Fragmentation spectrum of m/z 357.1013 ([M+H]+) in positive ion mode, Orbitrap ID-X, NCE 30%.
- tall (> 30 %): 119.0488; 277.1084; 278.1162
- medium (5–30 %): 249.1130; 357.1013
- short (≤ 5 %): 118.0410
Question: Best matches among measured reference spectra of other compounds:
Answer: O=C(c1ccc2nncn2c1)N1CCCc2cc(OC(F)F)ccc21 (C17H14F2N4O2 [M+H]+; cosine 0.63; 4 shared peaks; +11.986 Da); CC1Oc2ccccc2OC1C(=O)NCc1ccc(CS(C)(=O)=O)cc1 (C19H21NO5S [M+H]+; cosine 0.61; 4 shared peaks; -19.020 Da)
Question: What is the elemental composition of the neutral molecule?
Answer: C17H16N4O3S
Question: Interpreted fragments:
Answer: 278.1162 C16H14N4O+; 277.1084 C16H13N4O+; 119.0488 C8H7O+
Question: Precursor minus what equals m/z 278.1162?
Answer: CH3O2S
Question: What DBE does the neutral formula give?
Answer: 12
Question: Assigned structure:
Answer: S(C)(=O)(=O)Cc1ccc(C(=O)Nc2cccc(-c3ncn[nH]3)c2)cc1
